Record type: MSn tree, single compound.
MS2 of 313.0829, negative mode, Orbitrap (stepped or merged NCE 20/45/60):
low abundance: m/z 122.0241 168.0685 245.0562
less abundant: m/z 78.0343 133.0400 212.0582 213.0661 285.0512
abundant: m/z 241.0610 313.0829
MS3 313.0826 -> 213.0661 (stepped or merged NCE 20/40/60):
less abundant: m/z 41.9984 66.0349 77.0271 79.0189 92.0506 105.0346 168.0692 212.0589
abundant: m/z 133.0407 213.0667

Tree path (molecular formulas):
C16H13N2O5- -(C4H4O3)-> C12H9N2O2-
ADDUCT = [M-H]-
FORMULA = C16H14N2O5
SMILES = c1(C(=O)OCC)c(C)c(=O)oc2c1c(=O)[nH]n2-c1ccccc1
NAME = ethyl 3-hydroxy-5-methyl-6-oxo-1-phenyl-1,6-dihydropyrano[2,3-c]pyrazole-4-carboxylate
